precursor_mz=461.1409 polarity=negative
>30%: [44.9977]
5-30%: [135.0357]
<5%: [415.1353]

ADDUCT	[M+HCOO]-
FORMULA	C19H21FN6O2S
PRECURSOR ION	C20H22FN6O4S-
SMILES	C1CN(S(=O)(=O)Cc2ccccc2)CCN1Cc1nnnn1-c1cccc(F)c1
INSTRUMENT	Orbitrap ID-X
COLLISION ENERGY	NCE 15/20/60 merged
